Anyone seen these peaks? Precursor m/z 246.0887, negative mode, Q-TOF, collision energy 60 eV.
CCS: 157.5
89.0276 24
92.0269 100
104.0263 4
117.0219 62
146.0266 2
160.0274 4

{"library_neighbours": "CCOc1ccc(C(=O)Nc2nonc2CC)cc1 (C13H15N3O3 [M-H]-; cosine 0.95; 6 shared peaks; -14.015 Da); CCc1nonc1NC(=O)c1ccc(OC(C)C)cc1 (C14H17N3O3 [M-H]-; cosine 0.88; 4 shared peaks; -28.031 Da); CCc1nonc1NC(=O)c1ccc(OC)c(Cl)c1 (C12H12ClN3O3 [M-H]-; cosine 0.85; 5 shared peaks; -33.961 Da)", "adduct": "[M-H]-", "formula": "C12H13N3O3", "precursor_ion": "C12H12N3O3-", "smiles": "CCc1nonc1NC(=O)c1ccc(OC)cc1"}
